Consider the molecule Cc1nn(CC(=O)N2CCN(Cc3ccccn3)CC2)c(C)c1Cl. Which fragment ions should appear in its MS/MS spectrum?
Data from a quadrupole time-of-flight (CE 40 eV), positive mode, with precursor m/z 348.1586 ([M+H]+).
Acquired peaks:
92.051 8
98.061 4
99.093 4
116.027 3
133.077 4
135.093 22
143.038 100
171.033 22
176.119 4
178.099 2
178.135 34
188.119 6
214.076 11
CCS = 176.2
